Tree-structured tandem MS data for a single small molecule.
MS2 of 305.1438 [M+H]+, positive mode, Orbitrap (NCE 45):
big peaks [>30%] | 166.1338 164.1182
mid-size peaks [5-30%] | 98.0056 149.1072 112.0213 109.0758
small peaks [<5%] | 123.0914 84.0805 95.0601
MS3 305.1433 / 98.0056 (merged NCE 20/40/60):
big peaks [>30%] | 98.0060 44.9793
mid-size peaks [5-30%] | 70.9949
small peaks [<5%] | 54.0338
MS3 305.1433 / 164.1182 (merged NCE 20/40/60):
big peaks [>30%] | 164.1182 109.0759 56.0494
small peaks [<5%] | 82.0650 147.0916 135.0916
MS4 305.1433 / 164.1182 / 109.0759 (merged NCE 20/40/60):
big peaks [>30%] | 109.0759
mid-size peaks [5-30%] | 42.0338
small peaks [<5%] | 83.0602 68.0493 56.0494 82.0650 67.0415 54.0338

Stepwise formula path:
C15H21N4OS+, minus C11H17N3O gives C4H4NS+
C15H21N4OS+, minus C6H7NOS gives C9H14N3+, minus C3H5N gives C6H9N2+
FORMULA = C15H20N4OS
SMILES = Cc1cc(C2CCN(C(=O)CCc3cncs3)CC2)n[nH]1
